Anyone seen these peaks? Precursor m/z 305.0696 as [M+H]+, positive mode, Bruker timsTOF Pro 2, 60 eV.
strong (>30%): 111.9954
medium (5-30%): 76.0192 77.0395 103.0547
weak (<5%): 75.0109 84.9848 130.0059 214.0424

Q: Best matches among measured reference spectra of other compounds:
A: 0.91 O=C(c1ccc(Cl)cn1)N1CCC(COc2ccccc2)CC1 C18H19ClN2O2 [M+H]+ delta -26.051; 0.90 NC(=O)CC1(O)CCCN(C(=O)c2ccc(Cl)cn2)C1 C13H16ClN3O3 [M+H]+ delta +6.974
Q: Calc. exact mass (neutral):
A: 304.0615
Q: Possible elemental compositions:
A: C15H13ClN2O3 (+2.8 ppm), C9H15ClF2N2O5 (-4.7 ppm), C8H15F3N4OS2 (-5.3 ppm), C12H13FO8 (+9.5 ppm); 68 CHNOPSFCl formulas within 10 ppm
Q: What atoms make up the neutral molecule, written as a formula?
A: C15H13ClN2O3
Q: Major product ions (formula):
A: 111.9954 C5H3ClN+; 103.0547 C8H7+; 77.0395 C6H5+; 76.0192 C5H2N+
Q: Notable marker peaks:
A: 77.0395 = phenyl
Q: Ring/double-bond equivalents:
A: 10
Q: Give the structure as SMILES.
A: O=C(NC(Cc1ccccc1)C(=O)O)c1cc(Cl)ccn1
